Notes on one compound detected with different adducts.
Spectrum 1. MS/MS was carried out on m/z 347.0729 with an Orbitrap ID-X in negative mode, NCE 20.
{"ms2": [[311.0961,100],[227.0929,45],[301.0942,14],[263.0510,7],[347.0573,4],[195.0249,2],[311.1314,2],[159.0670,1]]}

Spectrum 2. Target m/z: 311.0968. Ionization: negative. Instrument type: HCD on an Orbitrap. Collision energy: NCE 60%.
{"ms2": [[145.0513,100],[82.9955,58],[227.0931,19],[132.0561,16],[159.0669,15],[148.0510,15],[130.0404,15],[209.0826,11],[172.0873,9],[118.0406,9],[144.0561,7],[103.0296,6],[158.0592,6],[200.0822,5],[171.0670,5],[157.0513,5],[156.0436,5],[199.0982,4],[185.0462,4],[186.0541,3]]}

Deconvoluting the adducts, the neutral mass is 312.1035 from 347.0729 as [M+Cl]-; 312.1041 from 311.0968 as [M-H]-.
1. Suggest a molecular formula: C16H16N4OS
2. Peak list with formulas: from the [M+Cl]- precursor, 311.0961 C16H15N4OS-; 263.0510 C15H9N3S-; 227.0929 C12H11N4O-
3. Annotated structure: c1cnc2ncnc(NCC(O)(c3cccs3)C3CC3)c2c1
